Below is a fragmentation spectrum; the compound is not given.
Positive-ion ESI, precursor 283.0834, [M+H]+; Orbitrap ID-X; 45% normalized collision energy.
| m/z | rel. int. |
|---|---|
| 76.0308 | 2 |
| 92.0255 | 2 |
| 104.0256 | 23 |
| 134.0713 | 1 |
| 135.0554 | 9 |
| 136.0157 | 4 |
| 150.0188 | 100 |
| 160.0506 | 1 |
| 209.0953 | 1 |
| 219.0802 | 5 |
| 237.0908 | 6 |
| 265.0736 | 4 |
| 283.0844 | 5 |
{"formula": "C14H10N4O3", "name": "N-(1H-benzo[d]imidazol-2-yl)-3-nitrobenzamide", "smiles": "O=C(Nc1nc2ccccc2[nH]1)c1cccc([N+](=O)[O-])c1"}
